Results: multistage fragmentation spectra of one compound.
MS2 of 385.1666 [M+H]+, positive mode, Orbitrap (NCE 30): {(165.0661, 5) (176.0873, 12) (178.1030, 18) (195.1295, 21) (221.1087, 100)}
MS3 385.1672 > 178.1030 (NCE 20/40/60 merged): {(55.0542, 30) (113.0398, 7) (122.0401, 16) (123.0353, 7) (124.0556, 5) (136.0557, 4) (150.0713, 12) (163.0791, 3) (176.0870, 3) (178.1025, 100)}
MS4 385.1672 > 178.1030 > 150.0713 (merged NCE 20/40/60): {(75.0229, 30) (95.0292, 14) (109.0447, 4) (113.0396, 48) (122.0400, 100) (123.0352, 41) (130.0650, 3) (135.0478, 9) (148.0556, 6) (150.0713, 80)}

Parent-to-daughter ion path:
C20H22FN4O3+ -(C9H9N3O3)-> C11H13FN+ -(C2H4)-> C9H9FN+
formula: C20H21FN4O3
smiles: Cn1c(=O)oc2cc(NC(=O)NCC3CCN(c4ccc(F)cc4)C3)ccc21
name: 1-{[1-(4-fluorophenyl)pyrrolidin-3-yl]methyl}-3-(3-methyl-2-oxo-2,3-dihydro-1,3-benzoxazol-6-yl)urea
